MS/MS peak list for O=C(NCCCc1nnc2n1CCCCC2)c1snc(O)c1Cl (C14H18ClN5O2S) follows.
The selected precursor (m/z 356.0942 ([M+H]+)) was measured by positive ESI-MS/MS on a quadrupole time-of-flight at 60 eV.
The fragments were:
# Large, over 30%
122.0718, 123.0793, 136.0876, 161.9416, 178.1344
# Medium, 5 to 30%
90.9411, 108.0560, 118.9357, 150.1030, 221.1403
# Small, up to 5%
68.0505, 94.0663, 95.0487, 96.0563, 110.0720, 135.9620, 149.0950, 162.1033, 163.1105, 164.1180
CCS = 185.5
